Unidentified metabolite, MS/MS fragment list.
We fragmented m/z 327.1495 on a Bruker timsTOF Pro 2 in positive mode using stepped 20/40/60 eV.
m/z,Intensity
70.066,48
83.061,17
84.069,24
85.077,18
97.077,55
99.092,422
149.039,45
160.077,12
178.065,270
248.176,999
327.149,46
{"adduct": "[M+H]+", "fragments": "248.176 C14H22N3O+; 99.092 C5H11N2+; 97.077 C5H9N2+", "formula": "C14H22N4O3S", "rdbe": "6", "smiles": "N1(S(N)(=O)=O)CCN(CC(=O)Nc2cc(C)cc(C)c2)CC1", "name": "N-(3,5-dimethylphenyl)-2-(4-sulfamoylpiperazin-1-yl)acetamide"}
